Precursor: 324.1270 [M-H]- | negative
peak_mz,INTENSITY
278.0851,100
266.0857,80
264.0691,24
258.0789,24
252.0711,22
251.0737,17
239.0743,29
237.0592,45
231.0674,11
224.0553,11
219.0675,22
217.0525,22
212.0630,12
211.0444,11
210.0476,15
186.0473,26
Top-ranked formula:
C17H16FN5O
Product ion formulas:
278.0851 C15H9FN5-; 266.0857 C14H9FN5-; 258.0789 C15H8N5-; 239.0743 C13H8FN4-; 237.0592 C13H6FN4-
Best-matching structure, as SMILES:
Fc1ccc2ncnc(Nc3ccc(N4CCOCC4)nc3)c2c1
MS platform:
Bruker timsTOF Pro 2
CE:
60 eV
CCS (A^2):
180.6
